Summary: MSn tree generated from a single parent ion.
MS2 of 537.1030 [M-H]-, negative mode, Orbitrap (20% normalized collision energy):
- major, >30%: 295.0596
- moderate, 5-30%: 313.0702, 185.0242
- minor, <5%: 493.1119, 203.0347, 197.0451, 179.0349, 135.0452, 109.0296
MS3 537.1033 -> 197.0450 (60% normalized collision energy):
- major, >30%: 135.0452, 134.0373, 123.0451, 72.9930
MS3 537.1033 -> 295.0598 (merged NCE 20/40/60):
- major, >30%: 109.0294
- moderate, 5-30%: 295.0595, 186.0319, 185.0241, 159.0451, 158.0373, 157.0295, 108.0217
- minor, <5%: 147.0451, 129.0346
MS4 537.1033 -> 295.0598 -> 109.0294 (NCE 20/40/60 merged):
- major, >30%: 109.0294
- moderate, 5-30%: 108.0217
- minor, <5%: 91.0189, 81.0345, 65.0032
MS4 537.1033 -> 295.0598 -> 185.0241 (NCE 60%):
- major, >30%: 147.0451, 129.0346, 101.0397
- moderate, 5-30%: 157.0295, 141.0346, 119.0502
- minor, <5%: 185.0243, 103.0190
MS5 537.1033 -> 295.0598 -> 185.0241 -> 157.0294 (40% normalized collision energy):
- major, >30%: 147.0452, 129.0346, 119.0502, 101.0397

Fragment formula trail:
C27H21O12- -(C18H12O7)-> C9H9O5-
C27H21O12- -(C10H10O7)-> C17H11O5- -(C11H6O3)-> C6H5O2-
C27H21O12- -(C10H10O7)-> C17H11O5- -(C6H6O2)-> C11H5O3- -(CO)-> C10H5O2-
- Proposed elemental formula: C27H22O12
- Please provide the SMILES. O=C(C=Cc1ccc(O)c2c1C(C(=O)O)C(c1ccc(O)c(O)c1)O2)OC(Cc1ccc(O)c(O)c1)C(=O)O
- What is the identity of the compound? Lithospermic acid
